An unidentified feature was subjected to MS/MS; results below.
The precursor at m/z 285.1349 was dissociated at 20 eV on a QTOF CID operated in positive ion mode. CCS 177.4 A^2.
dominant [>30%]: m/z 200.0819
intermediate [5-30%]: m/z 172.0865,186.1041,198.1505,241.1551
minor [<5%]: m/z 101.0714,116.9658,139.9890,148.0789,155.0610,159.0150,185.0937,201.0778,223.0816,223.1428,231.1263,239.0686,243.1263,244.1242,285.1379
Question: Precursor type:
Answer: [M+H-NH3]+
Question: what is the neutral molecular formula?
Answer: C15H19N5O2
Question: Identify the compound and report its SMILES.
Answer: c1nn(C)cc1Nc1cccc(C(=O)N(C)CCC(N)=O)c1
Question: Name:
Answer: 3-(N-methyl-1-{3-[(1-methyl-1H-pyrazol-4-yl)amino]phenyl}formamido)propanamide
